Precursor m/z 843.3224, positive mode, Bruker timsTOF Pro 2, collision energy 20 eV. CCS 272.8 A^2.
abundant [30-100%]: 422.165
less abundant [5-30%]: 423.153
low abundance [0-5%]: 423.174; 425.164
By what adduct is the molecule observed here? [2M+H]+. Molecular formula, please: C22H23N5O2S.
